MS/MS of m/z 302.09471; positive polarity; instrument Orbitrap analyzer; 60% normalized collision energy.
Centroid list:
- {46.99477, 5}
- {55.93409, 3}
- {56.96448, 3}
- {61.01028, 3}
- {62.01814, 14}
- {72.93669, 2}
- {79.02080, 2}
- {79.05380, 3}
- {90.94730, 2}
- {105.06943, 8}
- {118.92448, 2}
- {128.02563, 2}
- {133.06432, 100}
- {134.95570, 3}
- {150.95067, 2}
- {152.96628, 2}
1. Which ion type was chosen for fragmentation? [M+H]+
2. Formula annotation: C17H16ClNO2
3. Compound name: N-(2-chlorophenyl)-3-(2,3-dihydro-1-benzofuran-5-yl)propanamide
4. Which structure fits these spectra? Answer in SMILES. c1cc(CCC(=O)Nc2ccccc2Cl)cc2c1OCC2
